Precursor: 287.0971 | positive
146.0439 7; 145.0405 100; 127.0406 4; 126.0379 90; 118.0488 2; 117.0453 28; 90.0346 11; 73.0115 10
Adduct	[M+H]+
Formula	C14H14N4OS
Rdbe	10
Groups	amide; benzene ring; pyrazole; thiazole
Smiles	Cc1cnc(C(C)NC(=O)c2cccc3cn[nH]c23)s1
Instrument	Bruker timsTOF Pro 2
Collision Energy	40 eV
